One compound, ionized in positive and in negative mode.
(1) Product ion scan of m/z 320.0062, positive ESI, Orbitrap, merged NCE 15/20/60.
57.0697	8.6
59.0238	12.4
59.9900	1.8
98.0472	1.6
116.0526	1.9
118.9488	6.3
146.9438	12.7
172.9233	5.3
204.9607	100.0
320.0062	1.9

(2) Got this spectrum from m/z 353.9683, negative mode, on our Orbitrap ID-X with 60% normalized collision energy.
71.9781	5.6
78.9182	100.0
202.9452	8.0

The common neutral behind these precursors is 318.9989 from 320.0062 as [M+H]+, 318.9989 from 353.9683 as [M+Cl]-.
{"formula": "C10H14BrN3O2S", "fragments": "from the [M+Cl]- precursor, 202.9452 C5H4BrN2O2-; 78.9182 Br-; 71.9781 CN2S-", "smiles": "CC(C)CNC(=S)NNC(=O)c1ccc(Br)o1"}
